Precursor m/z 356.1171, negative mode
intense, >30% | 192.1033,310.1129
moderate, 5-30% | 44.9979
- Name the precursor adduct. [M+HCOO]-
- what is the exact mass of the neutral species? 311.1191
- Which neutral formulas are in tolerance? C13H23F2NOS2 (-0.1 ppm), C15H21NO4S (-0.7 ppm), C8H21N7O2S2 (-2.9 ppm), C12H22FNO5S (-4.4 ppm); 17 CHNOPSFCl formulas within 5 ppm
- What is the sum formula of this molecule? C15H21NO4S
- Assign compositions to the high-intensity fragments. 310.1129 C15H20NO4S-; 192.1033 C11H14NO2-
- Please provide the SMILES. CC(C)c1ccc(OCC(=O)NC2CCS(=O)(=O)C2)cc1
- MS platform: Orbitrap ID-X
- Energy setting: NCE 20
